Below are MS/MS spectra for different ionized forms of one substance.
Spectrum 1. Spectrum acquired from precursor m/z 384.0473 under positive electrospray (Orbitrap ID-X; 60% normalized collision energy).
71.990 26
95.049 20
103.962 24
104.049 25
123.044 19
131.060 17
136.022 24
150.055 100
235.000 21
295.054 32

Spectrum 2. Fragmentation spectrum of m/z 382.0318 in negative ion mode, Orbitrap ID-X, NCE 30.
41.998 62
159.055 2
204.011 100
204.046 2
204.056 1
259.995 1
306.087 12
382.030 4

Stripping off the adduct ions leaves 383.0400 from 384.0473 as [M+H]+, 383.0391 from 382.0318 as [M-H]-.
FORMULA	C18H13N3O3S2
FRAGMENTS	from the [M-H]- precursor, 41.998 CNO-
SMILES	N1C(=O)c2sc(=S)n(-c3ccccc3)c2NC1c1ccc2c(c1)OCO2
